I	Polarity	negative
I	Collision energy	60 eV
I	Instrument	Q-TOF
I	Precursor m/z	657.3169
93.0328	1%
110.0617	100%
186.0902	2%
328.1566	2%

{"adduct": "[2M-H]-", "formula": "C19H23NO4", "smiles": "CCC(C)C(C(=O)NCc1cc(C(=O)O)c(C)o1)c1ccccc1"}
